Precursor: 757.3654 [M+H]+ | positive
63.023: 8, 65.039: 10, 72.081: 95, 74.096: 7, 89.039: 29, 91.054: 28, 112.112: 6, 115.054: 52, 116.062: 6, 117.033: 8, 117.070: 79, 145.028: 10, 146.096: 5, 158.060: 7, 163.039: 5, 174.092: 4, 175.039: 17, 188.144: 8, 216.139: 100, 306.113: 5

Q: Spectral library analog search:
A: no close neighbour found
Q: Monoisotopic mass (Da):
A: 756.3557
Q: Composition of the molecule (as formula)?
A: C42H52N4O7S
Q: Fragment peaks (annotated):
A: 216.139 C14H18NO+; 117.070 C9H9+; 72.081 C4H10N+
Q: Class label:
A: Organic acids and derivatives > Peptidomimetics > Hybrid peptides
Q: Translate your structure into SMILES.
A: COc1ccc2cc(S(=O)(=O)NC(CC(=O)NC(Cc3ccc(CN4C(C)CCCC4C)cc3)C(=O)N(C)C(C)C)c3ccc4c(c3)OCO4)ccc2c1
Q: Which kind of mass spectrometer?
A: Orbitrap ID-X, MSn scans merged into one pseudo-MS2
Q: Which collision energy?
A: NCE 20/30/40/60 merged
